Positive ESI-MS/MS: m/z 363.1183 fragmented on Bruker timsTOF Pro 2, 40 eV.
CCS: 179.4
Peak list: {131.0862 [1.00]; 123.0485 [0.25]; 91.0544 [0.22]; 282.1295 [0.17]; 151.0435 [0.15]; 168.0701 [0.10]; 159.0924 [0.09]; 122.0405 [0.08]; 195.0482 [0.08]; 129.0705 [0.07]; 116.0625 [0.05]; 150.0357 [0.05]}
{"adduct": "[M+H]+", "candidate_formulas": "C13H22F4N2OS2 (+0.2 ppm), C18H19FN2O3S (+2.7 ppm), C12H28Cl2N4S2 (-6.1 ppm); 116 CHNOPSFCl formulas within 10 ppm", "formula": "C18H19FN2O3S", "smiles": "CN(c1c(F)cccc1C(N)=O)S(=O)(=O)c1ccc2c(c1)CCCC2", "name": "3-fluoro-2-(N-methyl-5,6,7,8-tetrahydronaphthalene-2-sulfonamido)benzamide"}
